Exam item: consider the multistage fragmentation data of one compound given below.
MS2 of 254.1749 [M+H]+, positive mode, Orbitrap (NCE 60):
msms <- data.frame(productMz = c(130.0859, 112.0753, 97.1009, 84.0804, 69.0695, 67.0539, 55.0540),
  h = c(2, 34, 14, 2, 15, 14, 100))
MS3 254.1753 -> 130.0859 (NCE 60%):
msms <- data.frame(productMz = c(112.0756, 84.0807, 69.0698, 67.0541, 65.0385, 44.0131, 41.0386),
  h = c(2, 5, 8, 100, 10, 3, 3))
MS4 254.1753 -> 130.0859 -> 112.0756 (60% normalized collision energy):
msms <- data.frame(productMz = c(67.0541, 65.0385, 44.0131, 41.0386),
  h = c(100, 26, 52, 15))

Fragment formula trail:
C14H24NO3+ -(C8H12O)-> C6H12NO2+ -(H2O)-> C6H10NO+
Formula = C14H23NO3
Smiles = O=C(O)C1CCC(NC(=O)C2CCCCCC2)C1
